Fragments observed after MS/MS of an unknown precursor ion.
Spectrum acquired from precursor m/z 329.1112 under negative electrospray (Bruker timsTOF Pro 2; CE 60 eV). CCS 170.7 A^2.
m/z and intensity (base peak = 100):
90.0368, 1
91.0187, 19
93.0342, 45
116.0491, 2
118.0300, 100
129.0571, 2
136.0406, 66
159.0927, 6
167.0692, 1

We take [M-H]-, so the intact neutral weighs 329.1112 + 1.0073 = 330.1185 Da.
Formula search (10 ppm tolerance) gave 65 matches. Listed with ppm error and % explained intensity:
C13H22N4O2S2 +0.2 ppm, 100%
C13H14N8O3 -1.2 ppm, 100%
C18H16F2N2O2 +1.5 ppm, 100%
C12H18N4O7 +2.8 ppm, 100%
Coverage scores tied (C18H16F2N2O2, C13H14N8O3); formula set to C18H16F2N2O2 (+1.5 ppm, RDBE 11).
Top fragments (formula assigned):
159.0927 C10H11N2-, loss of C8H4F2O2
136.0406 C7H6NO2-, loss of C11H9F2N
118.0300 C7H4NO-, loss of C11H11F2NO
93.0342 C6H5O-, loss of C12H10F2N2O
91.0187 C6H3O-, loss of C12H12F2N2O
Explained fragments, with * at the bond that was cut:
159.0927 *NCCc1c[nH]c2ccccc12
136.0406 *NC(=O)c1ccccc1O*
118.0300 *NC(=O)c1ccccc1*
93.0342 *Oc1ccccc1*
With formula C18H16F2N2O2, the structure that explains the spectrum is O=C(NCCc1c[nH]c2ccccc12)c1ccccc1OC(F)F.
